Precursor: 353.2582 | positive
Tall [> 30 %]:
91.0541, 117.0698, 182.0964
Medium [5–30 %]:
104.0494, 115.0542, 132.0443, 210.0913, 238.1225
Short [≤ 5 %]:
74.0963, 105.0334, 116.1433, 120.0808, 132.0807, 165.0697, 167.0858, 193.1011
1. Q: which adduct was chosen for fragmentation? [M]+
2. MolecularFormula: C23H33N2O+
3. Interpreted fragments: 210.0913 C14H12NO+; 182.0964 C13H12N+; 132.0443 C8H6NO+
4. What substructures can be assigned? amide, quaternary ammonium, benzene ring
5. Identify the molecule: isopropamide
6. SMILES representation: C(C)(C)[N+](C)(CCC(C(N)=O)(c1ccccc1)c1ccccc1)C(C)C
7. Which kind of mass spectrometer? Orbitrap ID-X
8. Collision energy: NCE 60%
